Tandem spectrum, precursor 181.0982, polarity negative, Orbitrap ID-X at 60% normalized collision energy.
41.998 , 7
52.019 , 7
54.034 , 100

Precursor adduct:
[M-H]-
Neutral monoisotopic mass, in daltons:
182.1055
Molecular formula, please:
C9H14N2O2
Sum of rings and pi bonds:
4
Please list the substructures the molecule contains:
carboxylic acid; pyrazole
Deduced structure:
Cn1nc(C(C)(C)C)cc1C(=O)O
